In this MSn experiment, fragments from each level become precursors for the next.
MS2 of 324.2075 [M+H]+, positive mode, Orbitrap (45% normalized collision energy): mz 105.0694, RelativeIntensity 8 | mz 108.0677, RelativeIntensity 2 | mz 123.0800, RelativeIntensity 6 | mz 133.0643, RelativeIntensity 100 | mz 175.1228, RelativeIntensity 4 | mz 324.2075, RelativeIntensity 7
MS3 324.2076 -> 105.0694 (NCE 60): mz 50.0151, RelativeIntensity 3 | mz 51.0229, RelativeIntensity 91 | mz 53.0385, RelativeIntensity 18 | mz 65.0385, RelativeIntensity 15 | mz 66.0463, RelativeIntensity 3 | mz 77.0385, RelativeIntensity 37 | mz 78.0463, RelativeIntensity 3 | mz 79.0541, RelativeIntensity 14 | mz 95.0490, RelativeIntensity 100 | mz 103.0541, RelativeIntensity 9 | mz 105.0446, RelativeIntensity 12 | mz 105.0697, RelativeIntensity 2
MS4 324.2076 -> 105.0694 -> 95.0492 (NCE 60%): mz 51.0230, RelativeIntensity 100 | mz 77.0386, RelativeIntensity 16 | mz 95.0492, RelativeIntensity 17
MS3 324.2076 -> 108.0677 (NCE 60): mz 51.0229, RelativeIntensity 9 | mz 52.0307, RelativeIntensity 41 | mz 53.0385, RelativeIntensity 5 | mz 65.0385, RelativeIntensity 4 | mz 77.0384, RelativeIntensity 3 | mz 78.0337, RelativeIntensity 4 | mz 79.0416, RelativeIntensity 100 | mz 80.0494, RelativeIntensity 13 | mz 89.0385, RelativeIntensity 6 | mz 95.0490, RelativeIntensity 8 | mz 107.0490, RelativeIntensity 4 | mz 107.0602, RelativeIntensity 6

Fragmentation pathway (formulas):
C20H26N3O+ -(C12H17N3O)-> C8H9+
C20H26N3O+ -(C14H18NO)-> C6H8N2+
1. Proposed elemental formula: C20H25N3O
2. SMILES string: Cc1ccc(C)c(C(=O)NCC2CCN(c3ccncc3)CC2)c1
